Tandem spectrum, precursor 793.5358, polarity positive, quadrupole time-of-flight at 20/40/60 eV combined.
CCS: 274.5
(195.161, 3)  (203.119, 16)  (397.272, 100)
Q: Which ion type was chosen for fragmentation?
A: [2M+H]+
Q: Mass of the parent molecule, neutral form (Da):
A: 396.2638
Q: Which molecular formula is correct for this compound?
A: C22H32N6O
Q: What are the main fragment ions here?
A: 397.272 C22H33N6O+, 203.119 C12H15N2O+
Q: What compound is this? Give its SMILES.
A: CCC(NC(=O)C1CCN(c2ccc(C)cn2)CC1)c1nnc2n1CCCCC2
